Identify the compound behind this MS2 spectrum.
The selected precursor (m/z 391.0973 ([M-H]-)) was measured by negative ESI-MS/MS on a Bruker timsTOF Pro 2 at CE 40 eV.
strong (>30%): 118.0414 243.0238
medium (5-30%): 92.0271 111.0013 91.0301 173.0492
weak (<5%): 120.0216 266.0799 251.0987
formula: C21H17ClN4O2
smiles: O=C(NCc1nnc2ccccn12)c1ccccc1OCc1ccc(Cl)cc1
